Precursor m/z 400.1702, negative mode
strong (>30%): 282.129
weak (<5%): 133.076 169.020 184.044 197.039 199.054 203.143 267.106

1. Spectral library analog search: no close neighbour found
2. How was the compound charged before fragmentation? [M-H]-
3. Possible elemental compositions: C21H27N3O3S (+0.4 ppm), C26H24FNO2 (-4.1 ppm), C22H28NO4P (+4.7 ppm), C13H28FN5O6S (+7.6 ppm); 100 CHNOPSFCl formulas within 10 ppm
4. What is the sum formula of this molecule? C21H27N3O3S
5. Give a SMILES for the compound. C1CC(CNS(=O)(=O)c2ccc(N(C)C)cc2)CN1C(=O)Cc1ccccc1
6. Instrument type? Bruker timsTOF Pro 2
7. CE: 40 eV
8. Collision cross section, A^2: 204.1
